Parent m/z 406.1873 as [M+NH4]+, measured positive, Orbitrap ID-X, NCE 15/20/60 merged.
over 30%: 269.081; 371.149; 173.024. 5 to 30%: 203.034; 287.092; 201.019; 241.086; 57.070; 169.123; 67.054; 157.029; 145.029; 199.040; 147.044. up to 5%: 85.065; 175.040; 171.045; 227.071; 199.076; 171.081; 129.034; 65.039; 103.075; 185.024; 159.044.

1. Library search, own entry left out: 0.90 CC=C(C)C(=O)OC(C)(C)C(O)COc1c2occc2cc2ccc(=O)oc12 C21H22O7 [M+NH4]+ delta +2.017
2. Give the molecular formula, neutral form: C21H24O7
3. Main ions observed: 371.149 C21H23O6+, 287.092 C16H15O5+, 269.081 C16H13O4+, 241.086 C15H13O3+, 203.034 C11H7O4+, 201.019 C11H5O4+, 173.024 C10H5O3+, 57.070 C4H9+
4. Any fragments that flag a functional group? 57.070 = butyl cation
5. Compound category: Coumarins and derivatives / Furanocoumarins
6. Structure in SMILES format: CC(C)CC(=O)OC(COc1c2occc2cc2ccc(=O)oc12)C(C)(C)O
7. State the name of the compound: Heraclenol 2'-O-isovalerate
